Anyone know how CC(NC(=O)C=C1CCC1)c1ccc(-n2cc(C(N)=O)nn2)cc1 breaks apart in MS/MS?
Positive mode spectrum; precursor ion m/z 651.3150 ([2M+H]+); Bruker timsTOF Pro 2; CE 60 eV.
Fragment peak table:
| Product m/z | I(rel) |
| :--- | :--- |
| 84.045 | 0.04 |
| 95.048 | 0.08 |
| 112.076 | 0.19 |
| 120.081 | 1.00 |
| 128.049 | 0.02 |
| 142.072 | 0.02 |
| 144.081 | 0.26 |
| 146.059 | 0.19 |
| 187.087 | 0.44 |
